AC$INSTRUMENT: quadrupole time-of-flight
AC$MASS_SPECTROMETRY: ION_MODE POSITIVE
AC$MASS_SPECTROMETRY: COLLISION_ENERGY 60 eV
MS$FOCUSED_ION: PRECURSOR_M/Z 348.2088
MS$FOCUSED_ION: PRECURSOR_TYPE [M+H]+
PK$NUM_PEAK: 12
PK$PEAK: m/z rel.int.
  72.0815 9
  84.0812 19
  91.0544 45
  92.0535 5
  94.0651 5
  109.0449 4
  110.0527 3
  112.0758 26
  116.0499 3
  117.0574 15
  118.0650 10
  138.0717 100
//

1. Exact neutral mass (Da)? 347.2009
2. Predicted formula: C19H26FN3O2
3. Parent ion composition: C19H27FN3O2+
4. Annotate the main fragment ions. 138.0717 C8H9FN+, 118.0650 C8H8N+, 117.0574 C8H7N+, 112.0758 C6H10NO+, 94.0651 C6H8N+, 91.0544 C7H7+, 84.0812 C5H10N+, 72.0815 C4H10N+
5. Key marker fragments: 109.0449 = fluorobenzyl, 84.0812 = tetrahydropyridinium (piperidine type)
6. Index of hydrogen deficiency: 8
7. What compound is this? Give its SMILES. Cc1cccc(NCC(=O)N2CCC(C(=O)N3CCCC3)CC2)c1F
